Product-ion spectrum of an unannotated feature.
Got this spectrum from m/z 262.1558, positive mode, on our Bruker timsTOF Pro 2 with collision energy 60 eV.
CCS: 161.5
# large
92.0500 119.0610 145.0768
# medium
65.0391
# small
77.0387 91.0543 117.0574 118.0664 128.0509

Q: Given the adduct [M+H]+, what is the neutral mass? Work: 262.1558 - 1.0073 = 261.1485 Da.
Accurate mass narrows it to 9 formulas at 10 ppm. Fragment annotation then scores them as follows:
C7H19N9S +0.4 ppm, 49%
C11H20FN3O3 -1.3 ppm, 8%
C14H19N3O2 +3.1 ppm, 100%
C9H20ClN7 +6.3 ppm, 8%
C7H16FN9O +9.0 ppm, 88%
Final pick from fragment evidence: C14H19N3O2, at +3.1 ppm, RDBE 7.
Given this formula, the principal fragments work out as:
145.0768 C9H9N2+, loss of C5H11NO2
119.0610 C7H7N2+, loss of C7H13NO2
77.0387 C6H5+, loss of C8H15N3O2; phenyl
65.0391 C5H5+, loss of C9H15N3O2
Formula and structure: C14H19N3O2; CC(NC(=O)CC(C)(C)O)c1nc2ccccc2[nH]1
